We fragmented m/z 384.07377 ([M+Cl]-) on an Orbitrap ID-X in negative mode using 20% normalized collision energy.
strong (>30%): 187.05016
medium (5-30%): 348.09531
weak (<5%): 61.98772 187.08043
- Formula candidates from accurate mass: C17H14F3N3O2 (+1.6 ppm), C11H24FNO6S2 (+4.2 ppm), C11H16F5N3O4 (-5.0 ppm); 48 CHNOPSFCl formulas within 5 ppm
- Predicted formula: C17H14F3N3O2
- Determine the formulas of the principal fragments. 348.09531 C17H13F3N3O2-
- Predicted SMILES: Cc1cc(C)n(CC(=O)Nc2ccccc2C(F)(F)F)c(=O)c1C#N
